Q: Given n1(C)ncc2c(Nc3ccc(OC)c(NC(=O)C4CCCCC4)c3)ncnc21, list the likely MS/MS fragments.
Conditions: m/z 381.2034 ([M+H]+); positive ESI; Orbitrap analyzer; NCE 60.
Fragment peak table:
mz 55.0539 | height 100 | id C4H7+ / mz 83.0851 | height 65 | id C6H11+ / mz 227.1041 | height 3 | id C11H11N6+ / mz 228.1117 | height 2 / mz 239.1040 | height 3 | id C12H11N6+ / mz 255.0988 | height 9 | id C12H11N6O+ / mz 256.1066 | height 27 / mz 271.1305 | height 10 | id C13H15N6O+
